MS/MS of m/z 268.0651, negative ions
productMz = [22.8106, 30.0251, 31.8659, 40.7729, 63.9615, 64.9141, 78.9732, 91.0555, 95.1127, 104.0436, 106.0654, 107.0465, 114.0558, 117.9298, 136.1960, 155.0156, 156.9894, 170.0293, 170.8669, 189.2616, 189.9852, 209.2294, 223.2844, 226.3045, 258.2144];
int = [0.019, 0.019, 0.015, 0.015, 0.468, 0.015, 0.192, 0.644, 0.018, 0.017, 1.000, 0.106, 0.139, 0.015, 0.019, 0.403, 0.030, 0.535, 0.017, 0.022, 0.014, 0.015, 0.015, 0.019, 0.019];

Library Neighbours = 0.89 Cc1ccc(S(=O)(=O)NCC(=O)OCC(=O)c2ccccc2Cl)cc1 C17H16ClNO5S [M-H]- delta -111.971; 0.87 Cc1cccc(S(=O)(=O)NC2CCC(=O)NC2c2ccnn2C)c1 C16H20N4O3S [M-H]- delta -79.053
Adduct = [M-H]-
Formula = C12H15NO4S
Smiles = Cc1ccc(S(=O)(=O)N2CCC(C(=O)O)C2)cc1
Instrument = Bruker timsTOF Pro 2
Collision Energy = 60 eV
Ccs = 164.9
